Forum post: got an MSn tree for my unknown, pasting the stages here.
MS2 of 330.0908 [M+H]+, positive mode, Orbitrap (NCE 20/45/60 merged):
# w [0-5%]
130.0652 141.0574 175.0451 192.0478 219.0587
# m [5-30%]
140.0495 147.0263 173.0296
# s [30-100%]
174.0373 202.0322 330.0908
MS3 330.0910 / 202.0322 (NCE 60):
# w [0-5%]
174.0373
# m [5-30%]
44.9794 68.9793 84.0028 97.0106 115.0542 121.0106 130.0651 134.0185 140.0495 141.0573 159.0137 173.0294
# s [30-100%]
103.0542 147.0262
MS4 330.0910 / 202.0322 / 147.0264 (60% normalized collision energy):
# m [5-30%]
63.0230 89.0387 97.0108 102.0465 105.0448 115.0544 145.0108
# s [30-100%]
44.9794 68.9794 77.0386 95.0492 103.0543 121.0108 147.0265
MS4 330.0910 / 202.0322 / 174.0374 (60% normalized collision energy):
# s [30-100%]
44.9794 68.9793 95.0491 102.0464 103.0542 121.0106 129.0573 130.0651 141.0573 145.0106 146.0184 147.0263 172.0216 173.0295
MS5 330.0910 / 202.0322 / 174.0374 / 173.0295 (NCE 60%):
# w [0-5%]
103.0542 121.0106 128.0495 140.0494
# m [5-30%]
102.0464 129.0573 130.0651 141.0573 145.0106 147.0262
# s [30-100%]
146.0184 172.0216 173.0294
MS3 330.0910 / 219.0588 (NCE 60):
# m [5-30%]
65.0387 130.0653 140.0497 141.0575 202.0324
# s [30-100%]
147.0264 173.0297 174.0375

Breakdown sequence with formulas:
C16H16N3O3S+, minus C5H8N2O2 gives C11H8NOS+, minus C2HNO gives C9H7S+
C16H16N3O3S+, minus C5H8N2O2 gives C11H8NOS+, minus CO gives C10H8NS+, minus H gives C10H7NS+
C16H16N3O3S+, minus C5H5NO2 gives C11H11N2OS+
1. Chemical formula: C16H15N3O3S
2. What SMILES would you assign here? Cc1nc(-c2cccs2)ccc1C(=O)NC1CCC(=O)NC1=O
